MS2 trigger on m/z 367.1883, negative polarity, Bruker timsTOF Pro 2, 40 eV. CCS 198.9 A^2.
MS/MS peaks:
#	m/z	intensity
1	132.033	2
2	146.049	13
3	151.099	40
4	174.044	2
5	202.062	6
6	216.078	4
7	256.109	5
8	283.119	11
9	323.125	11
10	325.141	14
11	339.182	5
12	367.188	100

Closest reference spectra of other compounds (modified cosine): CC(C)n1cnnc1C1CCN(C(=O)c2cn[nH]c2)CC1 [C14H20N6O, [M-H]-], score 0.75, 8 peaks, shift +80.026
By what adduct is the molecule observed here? [M-H]-
Formulas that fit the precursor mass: C11H25F5N6O2 (-0.9 ppm), C19H24N6O2 (-1.4 ppm), C21H33ClOS (+4.1 ppm), C22H28N2OS (+9.1 ppm); 51 CHNOPSFCl formulas within 10 ppm
Proposed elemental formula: C19H24N6O2
Precursor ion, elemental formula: C19H23N6O2-
Deduced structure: CC(C)n1cnnc1C1CCCN(C(=O)c2ccc3[nH]c(=O)n(C)c3c2)C1
